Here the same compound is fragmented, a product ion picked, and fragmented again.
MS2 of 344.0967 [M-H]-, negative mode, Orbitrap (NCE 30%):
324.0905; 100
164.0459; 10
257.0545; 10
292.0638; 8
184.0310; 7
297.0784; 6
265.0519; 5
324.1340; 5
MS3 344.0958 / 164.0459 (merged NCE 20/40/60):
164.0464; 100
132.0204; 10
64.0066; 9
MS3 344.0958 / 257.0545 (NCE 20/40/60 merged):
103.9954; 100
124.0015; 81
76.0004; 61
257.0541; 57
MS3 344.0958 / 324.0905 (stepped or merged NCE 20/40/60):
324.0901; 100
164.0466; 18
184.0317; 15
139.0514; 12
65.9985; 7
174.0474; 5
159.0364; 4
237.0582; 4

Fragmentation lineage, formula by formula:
C16H12F2N5O2-, minus FH gives C16H11FN5O2-
Assigned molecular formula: C16H13F2N5O2. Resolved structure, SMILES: COC(=O)c1cnn(-c2cc(Nc3c(F)cccc3F)ncn2)c1C. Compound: methyl 1-[6-(2,6-difluoroanilino)-4-pyrimidinyl]-5-methyl-1H-pyrazole-4-carboxylate.
